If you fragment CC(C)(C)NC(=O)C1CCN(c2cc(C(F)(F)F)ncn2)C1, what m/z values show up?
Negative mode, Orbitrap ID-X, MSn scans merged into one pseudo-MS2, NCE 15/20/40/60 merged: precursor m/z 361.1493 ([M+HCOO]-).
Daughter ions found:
44.9977 100
65.0144 2
140.1079 31
162.0282 22
315.1434 29
361.1483 5
